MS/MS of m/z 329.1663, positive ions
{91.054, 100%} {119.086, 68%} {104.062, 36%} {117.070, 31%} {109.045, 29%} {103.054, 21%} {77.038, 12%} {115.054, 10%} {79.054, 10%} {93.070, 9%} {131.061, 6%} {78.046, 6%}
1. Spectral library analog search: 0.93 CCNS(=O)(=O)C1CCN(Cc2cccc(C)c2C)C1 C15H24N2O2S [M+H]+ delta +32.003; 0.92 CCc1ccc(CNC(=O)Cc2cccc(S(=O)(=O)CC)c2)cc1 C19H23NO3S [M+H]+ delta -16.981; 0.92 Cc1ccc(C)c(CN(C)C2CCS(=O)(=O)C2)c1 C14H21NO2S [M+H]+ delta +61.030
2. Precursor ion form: [M+H]+
3. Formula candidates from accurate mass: C13H29ClN2O3S (+0.9 ppm), C19H21FN2O2 (+1.0 ppm), C22H20N2O (+4.4 ppm), C14H30ClO4P (+6.1 ppm); 40 CHNOPSFCl formulas within 10 ppm
4. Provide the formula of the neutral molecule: C19H21FN2O2
5. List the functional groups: amide, benzene ring, aryl fluoride
6. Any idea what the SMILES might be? CCc1ccc(CNC(=O)CNC(=O)Cc2cccc(F)c2)cc1
7. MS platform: Bruker timsTOF Pro 2
8. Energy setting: 60 eV
9. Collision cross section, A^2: 187.8
